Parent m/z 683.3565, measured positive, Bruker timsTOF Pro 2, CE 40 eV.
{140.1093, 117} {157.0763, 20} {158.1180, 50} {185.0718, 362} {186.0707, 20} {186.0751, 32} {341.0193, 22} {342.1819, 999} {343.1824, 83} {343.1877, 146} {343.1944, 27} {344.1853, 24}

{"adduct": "[2M+H]+", "formula": "C19H23N3O3", "fragments": "342.1819 C19H24N3O3+, 185.0718 C11H9N2O+, 158.1180 C8H16NO2+", "groups": "carboxylic acid, amide, benzene ring, piperidine, pyrazole", "smiles": "O=C(O)CCC1CCCN(C(=O)Cc2ccc(-n3cccn3)cc2)C1"}
